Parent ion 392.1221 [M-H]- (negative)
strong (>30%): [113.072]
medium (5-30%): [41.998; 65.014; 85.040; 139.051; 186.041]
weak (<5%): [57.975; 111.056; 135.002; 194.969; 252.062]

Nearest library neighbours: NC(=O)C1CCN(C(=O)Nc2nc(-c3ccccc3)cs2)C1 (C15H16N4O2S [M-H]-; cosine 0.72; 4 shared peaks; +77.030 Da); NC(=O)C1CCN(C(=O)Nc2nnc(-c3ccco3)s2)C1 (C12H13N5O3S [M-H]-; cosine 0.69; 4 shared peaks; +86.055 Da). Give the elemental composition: C17H23N5O2S2. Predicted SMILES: Cc1nc(NC(=O)N2CCCC2C(N)=O)sc1-c1csc(C(C)(C)C)n1. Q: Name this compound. A66. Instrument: Orbitrap ID-X. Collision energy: NCE 60%.
